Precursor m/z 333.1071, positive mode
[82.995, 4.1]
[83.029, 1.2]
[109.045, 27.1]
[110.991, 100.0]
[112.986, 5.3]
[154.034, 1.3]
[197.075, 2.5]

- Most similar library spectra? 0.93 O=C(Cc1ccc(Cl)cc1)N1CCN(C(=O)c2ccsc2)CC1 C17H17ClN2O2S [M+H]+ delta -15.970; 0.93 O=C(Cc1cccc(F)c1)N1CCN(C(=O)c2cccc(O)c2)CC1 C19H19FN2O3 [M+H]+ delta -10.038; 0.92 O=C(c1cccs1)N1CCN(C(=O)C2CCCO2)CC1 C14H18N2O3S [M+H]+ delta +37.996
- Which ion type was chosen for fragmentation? [M+H]+
- Candidate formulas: C17H17FN2O2S (+1.0 ppm), C12H17F5N2OS (+5.0 ppm), C9H22ClFN6S2 (-6.5 ppm), C15H16F4N2S (+8.4 ppm); 78 CHNOPSFCl formulas within 10 ppm
- What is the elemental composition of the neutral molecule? C17H17FN2O2S
- Which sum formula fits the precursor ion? C17H18FN2O2S+
- Deduced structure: O=C(Cc1ccccc1F)N1CCN(C(=O)c2ccsc2)CC1
- Which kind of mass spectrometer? Bruker timsTOF Pro 2
- Collision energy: 40 eV
- Collision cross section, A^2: 175.9
